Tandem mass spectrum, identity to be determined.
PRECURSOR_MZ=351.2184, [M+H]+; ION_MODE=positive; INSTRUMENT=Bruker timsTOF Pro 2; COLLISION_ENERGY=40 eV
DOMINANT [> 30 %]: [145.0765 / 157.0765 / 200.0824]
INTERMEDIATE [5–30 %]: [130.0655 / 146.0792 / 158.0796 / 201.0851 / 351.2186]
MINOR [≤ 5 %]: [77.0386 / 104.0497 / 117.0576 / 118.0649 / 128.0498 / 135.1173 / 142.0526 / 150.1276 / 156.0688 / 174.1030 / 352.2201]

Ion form [M+H]+; neutral M computed as 351.2184 - 1.0073 = 350.2111.
Against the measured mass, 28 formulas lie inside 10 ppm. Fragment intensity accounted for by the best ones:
C21H26N4O +1.3 ppm, 87%
C18H27FN4O2 -1.9 ppm, 67%
C19H31N2O2P -3.4 ppm, 64%
C14H23FN10 +5.7 ppm, 67%
C18H30N4OS -8.3 ppm, 65%
With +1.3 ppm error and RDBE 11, C21H26N4O fits the fragments better than the alternatives.
Observed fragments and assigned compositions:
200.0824 C11H10N3O+, loss of C10H17N
157.0765 C10H9N2+, loss of C11H18N2O
145.0765 C9H9N2+, loss of C12H18N2O
135.1173 C10H15+, loss of C11H12N4O
130.0655 C9H8N+, loss of C12H19N3O
128.0498 C9H6N+, loss of C12H21N3O
118.0649 C8H8N+, loss of C13H19N3O
Fragment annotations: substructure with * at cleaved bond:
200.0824 *C(=O)NCc1cnn(-c2ccccc2)c1
157.0765 *Cc1cnn(-c2ccccc2)c1
145.0765 *c1cnn(-c2ccccc2)c1
135.1173 *C1CC2CC1C1CCCC21
We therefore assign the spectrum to O=C(NCc1cnn(-c2ccccc2)c1)NC1CC2CC1C1CCCC21, a compound of formula C21H26N4O.
